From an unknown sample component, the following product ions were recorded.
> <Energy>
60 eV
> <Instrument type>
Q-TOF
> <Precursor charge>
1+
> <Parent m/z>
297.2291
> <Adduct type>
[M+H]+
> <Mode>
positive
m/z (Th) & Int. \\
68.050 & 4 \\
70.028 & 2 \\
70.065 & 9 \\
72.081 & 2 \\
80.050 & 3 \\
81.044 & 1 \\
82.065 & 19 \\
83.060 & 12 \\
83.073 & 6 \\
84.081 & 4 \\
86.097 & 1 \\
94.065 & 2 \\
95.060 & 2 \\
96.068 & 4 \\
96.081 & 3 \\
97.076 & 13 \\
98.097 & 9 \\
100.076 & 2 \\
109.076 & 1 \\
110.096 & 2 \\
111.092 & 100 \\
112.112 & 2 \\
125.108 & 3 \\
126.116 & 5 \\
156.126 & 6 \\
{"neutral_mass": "296.2212", "precursor_ion": "C15H29N4O2+", "formula": "C15H28N4O2", "rdbe": "4", "name": "2-ethyl-1-(2-methoxyethyl)-4-[(5-propyl-1,2,4-oxadiazol-3-yl)methyl]piperazine", "smiles": "CCCc1nc(CN2CCN(CCOC)C(CC)C2)no1"}
